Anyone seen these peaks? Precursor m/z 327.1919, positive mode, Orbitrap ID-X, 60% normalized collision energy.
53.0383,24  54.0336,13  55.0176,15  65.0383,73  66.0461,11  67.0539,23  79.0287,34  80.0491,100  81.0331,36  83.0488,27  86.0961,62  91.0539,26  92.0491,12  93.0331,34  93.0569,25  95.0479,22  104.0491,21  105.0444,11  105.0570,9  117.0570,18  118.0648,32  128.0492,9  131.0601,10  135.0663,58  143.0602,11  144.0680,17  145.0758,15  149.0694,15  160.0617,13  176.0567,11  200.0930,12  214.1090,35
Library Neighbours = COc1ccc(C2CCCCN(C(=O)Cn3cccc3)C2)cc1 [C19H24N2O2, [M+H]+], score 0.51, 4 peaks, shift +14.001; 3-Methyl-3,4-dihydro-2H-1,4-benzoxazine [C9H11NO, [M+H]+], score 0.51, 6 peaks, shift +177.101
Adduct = [M+H]+
Candidate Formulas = C16H32ClFOS (-0.1 ppm), C17H30N2S2 (-1.3 ppm), C16H26N2O5 (+1.4 ppm), C17H22N6O (-2.7 ppm), C15H31ClO5 (-4.2 ppm); 18 CHNOPSFCl formulas within 5 ppm
Formula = C17H22N6O
Smiles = c12ccc(NCC(c3ccco3)N3CCCCC3)nn1c(C)nn2
